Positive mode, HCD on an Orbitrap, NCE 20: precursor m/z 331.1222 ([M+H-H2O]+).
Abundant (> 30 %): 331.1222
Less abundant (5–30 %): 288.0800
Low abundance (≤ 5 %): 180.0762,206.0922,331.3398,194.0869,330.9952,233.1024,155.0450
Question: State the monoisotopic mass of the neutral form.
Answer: 348.1256
Question: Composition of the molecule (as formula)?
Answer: C16H20N4O3S
Question: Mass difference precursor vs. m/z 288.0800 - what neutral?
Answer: C2H5N
Question: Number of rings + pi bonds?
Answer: 9
Question: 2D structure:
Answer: Cn1nc(C(=O)N2CCN(CC(O)c3cccs3)CC2)ccc1=O
